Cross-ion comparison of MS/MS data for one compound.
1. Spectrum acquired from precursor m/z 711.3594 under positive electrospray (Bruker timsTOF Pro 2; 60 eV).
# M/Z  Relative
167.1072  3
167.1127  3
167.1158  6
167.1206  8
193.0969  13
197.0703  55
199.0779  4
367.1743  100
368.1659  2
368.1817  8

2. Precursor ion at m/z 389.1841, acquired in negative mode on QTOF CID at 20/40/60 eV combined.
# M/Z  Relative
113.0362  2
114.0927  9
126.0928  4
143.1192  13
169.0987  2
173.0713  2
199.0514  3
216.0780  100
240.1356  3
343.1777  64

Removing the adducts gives 344.1851 from 711.3594 as [2M+Na]+; 344.1859 from 389.1841 as [M+HCOO]-.
Identify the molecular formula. C18H24N4O3
Annotated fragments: from the [2M+Na]+ precursor, 367.1743 C18H24N4NaO3+; 167.1158 C7H16N2NaO+
SMILES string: CCC(C)NC(=O)CCNC(=O)NCc1cc(-c2ccccc2)no1
